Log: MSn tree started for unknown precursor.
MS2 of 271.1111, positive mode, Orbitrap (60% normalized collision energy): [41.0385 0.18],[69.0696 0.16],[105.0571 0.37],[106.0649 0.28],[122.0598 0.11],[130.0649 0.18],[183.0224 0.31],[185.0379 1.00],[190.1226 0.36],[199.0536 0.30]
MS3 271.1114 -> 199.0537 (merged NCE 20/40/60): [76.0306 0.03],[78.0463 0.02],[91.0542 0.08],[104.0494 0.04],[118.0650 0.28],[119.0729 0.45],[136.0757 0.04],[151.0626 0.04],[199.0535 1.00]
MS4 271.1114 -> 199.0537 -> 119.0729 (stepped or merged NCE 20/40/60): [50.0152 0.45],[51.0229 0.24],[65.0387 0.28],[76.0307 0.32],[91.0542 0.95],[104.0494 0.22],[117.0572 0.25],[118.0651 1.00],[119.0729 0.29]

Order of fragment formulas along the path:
C12H19N2O3S+ -(C4H8O)-> C8H11N2O2S+ -(H2NO2S)-> C8H9N+
{"adduct": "[M+H]+", "formula": "C12H18N2O3S", "smiles": "NS(=O)(=O)c1ccc(N2CCC(CO)CC2)cc1"}
